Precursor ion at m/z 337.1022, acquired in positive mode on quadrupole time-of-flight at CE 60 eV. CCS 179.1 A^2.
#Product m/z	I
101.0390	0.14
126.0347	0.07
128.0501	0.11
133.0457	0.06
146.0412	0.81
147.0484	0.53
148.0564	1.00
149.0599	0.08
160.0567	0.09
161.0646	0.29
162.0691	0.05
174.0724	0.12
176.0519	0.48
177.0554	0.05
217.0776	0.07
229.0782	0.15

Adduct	[M+H]+
Formula	C16H17FN2O3S
Groups	amide; sulfone; benzene ring; pyridine; aryl fluoride
Smiles	CC1(C)CN(C(=O)c2cnc3ccc(F)cc3c2)CCS1(=O)=O
